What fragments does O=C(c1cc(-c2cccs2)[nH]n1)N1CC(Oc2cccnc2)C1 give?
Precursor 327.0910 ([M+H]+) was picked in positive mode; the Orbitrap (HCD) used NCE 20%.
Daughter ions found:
{"mzs": [96.044,122.060,134.060,151.086,177.012,195.022,232.054,272.049,327.091], "intensities": [122,60,198,170,80,595,125,95,999]}
